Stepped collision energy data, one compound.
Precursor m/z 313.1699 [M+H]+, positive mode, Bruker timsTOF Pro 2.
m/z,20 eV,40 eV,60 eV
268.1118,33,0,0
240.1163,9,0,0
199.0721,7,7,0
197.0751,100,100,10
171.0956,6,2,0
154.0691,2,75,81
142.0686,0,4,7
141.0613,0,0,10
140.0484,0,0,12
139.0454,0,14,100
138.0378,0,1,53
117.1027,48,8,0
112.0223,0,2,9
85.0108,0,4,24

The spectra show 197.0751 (C9H13N2OS+) as the strongest signal at low energy, with 139.0454 (C7H9NS+) taking its place at high energy.
fragments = 268.1118 C12H18N3O2S+; 197.0751 C9H13N2OS+; 154.0691 C8H12NS+; 139.0454 C7H9NS+; 138.0378 C7H8NS+; 117.1027 C5H13N2O+
formula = C14H24N4O2S
smiles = CC(NC(=O)NCCc1csc(C(C)C)n1)C(=O)N(C)C
